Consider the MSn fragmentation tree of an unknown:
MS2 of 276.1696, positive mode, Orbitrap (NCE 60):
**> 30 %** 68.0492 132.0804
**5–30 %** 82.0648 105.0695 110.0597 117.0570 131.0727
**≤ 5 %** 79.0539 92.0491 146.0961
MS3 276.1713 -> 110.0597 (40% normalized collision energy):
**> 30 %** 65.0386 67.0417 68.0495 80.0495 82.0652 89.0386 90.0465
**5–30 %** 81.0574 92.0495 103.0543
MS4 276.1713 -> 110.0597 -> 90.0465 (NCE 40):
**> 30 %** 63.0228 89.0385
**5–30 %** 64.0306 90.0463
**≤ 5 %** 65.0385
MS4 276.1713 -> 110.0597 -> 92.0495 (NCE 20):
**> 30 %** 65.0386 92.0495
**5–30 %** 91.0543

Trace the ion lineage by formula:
C15H22N3O2+ -(C9H14N2O)-> C6H8NO+ -(H2O)-> C6H6N+
Adduct	[M+H]+
Formula	C15H21N3O2
Smiles	O=C(CC1CNCC1O)NCc1cncc2c1CCC2
